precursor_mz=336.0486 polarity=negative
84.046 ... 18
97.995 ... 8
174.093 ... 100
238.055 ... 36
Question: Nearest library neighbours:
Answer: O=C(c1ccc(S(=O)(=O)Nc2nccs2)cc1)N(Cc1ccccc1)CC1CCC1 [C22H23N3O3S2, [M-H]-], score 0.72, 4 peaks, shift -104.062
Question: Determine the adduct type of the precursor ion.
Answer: [M-H]-
Question: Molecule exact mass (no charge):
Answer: 337.0555
Question: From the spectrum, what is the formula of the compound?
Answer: C14H15N3O3S2
Question: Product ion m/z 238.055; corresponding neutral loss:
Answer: C3H2N2S
Question: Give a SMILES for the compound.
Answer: O=C(NCc1ccc(S(=O)(=O)Nc2nccs2)cc1)C1CC1
Question: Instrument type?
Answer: Bruker timsTOF Pro 2
Question: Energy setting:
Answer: 40 eV
Question: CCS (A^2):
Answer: 184.1
